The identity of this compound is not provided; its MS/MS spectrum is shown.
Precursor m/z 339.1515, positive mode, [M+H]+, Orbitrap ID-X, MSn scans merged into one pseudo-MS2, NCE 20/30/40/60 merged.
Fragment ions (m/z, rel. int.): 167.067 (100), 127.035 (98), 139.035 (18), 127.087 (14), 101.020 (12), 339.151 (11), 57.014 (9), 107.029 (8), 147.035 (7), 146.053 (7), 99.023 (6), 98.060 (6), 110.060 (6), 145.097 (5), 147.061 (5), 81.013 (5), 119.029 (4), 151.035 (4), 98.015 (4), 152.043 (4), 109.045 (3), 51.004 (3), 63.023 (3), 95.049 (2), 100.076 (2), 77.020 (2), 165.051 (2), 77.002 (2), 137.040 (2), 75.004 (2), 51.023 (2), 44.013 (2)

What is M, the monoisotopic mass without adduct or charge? 338.1442. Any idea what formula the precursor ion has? C17H21F2N2O3+. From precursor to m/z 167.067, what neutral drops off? C7H12N2O3. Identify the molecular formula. C17H20F2N2O3. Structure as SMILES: c1cc(C2(C(=O)N3CCC(O)(C(N)=O)CC3)CCC2)c(F)cc1F.
